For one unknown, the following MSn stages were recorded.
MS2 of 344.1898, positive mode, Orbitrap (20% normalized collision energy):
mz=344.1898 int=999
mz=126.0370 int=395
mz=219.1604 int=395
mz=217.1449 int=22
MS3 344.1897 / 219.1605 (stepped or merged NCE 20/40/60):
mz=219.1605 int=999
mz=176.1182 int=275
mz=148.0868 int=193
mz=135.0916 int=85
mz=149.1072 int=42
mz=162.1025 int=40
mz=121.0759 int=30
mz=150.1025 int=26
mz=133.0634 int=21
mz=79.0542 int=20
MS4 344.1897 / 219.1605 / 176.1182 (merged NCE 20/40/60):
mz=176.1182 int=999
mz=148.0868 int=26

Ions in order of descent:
C18H26N5S+, minus C6H7NS gives C12H19N4+, minus C2H5N gives C10H14N3+
Adduct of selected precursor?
[M+H]+
Best-fit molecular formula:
C18H25N5S
Substance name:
4-{4-[(2,4-dimethyl-1,3-thiazol-5-yl)methyl]piperazin-1-yl}-5,6,7,8-tetrahydroquinazoline
Q: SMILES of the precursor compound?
Cc1nc(C)c(CN2CCN(c3ncnc4c3CCCC4)CC2)s1
